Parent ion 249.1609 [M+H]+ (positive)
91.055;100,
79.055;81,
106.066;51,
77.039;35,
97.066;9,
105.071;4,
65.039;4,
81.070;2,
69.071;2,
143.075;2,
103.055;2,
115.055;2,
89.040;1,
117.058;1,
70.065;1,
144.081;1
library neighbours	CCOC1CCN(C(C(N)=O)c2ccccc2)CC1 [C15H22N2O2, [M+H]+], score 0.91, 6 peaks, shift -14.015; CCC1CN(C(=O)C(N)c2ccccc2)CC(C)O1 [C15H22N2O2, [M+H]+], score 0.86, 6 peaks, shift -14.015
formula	C14H20N2O2
precursor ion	C14H21N2O2+
smiles	CC1CC(NC(=O)C(N)c2ccccc2)CCO1
instrument	Bruker timsTOF Pro 2
collision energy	60 eV
